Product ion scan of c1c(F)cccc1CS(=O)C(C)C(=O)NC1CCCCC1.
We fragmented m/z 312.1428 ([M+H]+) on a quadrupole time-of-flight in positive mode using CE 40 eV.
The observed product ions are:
67.0546 9 C5H7+
72.0445 5 C3H6NO+
74.0601 70 C3H8NO+
82.0778 8 C6H10+
83.0291 7
83.0855 5 C6H11+
98.0966 2 C6H12N+
109.0452 100 C7H6F+
126.0918 12 C7H12NO+
126.1281 2 C8H16N+
141.0174 5 C7H6FS+
154.1230 4 C9H16NO+
155.1309 13 C9H17NO+
Ion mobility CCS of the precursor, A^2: 170.8
